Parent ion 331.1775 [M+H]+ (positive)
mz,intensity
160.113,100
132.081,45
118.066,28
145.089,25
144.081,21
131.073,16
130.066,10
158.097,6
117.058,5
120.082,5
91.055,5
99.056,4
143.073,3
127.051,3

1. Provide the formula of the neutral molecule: C17H22N4O3
2. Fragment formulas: 160.113 C11H14N+; 132.081 C9H10N+; 118.066 C8H8N+
3. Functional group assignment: amide, imide, aniline nitrogen, urea, benzene ring
4. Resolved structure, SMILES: CN1CC(=O)N(CC(=O)NCC2CCN(C)c3ccccc32)C1=O
5. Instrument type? Bruker timsTOF Pro 2
6. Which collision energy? 40 eV
7. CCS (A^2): 171.4
